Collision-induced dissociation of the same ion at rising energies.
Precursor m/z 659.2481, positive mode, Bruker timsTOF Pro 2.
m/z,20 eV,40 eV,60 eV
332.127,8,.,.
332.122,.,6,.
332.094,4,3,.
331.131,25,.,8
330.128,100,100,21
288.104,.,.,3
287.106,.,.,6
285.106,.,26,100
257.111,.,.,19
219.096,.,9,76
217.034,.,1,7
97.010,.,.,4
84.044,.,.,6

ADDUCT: [2M+H]+
FRAGMENTS: 285.106 C16H17N2OS+, 257.111 C15H17N2S+, 219.096 C12H15N2S+
FORMULA: C17H19N3O2S
SMILES: N1C(=O)CCC1C(=O)Nc1nc(C)c(Cc2cccc(C)c2)s1
NAME: (2R)-N-{4-methyl-5-[(3-methylphenyl)methyl]-1,3-thiazol-2-yl}-5-oxopyrrolidine-2-carboxamide
